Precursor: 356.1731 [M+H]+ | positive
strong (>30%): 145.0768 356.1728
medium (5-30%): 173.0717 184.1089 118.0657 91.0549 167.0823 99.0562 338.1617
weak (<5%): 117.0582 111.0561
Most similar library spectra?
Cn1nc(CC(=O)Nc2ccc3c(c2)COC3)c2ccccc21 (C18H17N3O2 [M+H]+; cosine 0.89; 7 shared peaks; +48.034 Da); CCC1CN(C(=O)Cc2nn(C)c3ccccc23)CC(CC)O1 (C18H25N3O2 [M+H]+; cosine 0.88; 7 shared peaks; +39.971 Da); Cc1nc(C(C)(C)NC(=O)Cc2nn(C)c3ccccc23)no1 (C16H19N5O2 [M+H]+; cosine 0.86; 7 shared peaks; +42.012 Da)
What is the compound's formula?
C18H21N5O3
What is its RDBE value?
11
Structure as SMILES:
c1(OC2COCC2NC(=O)Cc2nn(C)c3ccccc23)cnn(C)c1
Instrument:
Bruker timsTOF Pro 2
Energy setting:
stepped 20/40/60 eV
CCS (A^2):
179.9
